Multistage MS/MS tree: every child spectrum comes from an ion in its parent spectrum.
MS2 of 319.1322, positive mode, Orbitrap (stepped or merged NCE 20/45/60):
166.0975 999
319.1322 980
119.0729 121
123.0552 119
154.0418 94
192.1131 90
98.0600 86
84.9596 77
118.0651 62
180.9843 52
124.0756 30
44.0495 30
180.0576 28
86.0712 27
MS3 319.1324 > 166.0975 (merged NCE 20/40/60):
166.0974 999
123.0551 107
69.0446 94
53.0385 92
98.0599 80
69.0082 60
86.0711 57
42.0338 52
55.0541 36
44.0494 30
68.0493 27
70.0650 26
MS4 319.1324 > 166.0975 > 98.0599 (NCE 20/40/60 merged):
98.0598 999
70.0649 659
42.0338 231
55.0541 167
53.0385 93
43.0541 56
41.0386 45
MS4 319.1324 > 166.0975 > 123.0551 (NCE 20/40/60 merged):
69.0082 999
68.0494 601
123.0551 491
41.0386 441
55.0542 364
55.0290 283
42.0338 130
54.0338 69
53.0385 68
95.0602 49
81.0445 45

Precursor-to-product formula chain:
C16H20ClN4O+ -(C8H8ClN)-> C8H12N3O+ -(C2H5N)-> C6H7N2O+
Q: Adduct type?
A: [M+H]+
Q: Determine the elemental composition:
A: C16H19ClN4O
Q: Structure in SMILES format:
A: c1(N2CCN(c3nc(=O)c(C)c(C)[nH]3)CC2)cccc(Cl)c1
